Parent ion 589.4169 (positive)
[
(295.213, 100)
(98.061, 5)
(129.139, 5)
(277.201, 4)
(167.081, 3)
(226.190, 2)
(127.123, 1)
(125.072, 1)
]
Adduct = [2M+H]+
Neutral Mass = 294.2056
Formula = C15H26N4O2
Fragments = 295.213 C15H27N4O2+, 277.201 C15H25N4O+, 129.139 C7H17N2+, 98.061 C5H8NO+
Smiles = CCC1CN(C)CCN1C(=O)COc1c(C)nn(C)c1C
Instrument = Bruker timsTOF Pro 2
Collision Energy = 40 eV
Ccs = 247.2
